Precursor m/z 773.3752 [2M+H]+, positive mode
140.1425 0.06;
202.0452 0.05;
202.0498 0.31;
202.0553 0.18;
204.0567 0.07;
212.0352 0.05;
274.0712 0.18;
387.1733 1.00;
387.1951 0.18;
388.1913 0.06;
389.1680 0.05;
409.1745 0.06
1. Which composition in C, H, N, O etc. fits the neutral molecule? C21H26N2O5
2. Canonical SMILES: CC(OC(=O)c1cccc(N2C(=O)CCC2=O)c1)C(=O)NCC1CCCCC1
3. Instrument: Bruker timsTOF Pro 2
4. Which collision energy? 40 eV
5. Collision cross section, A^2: 277.6
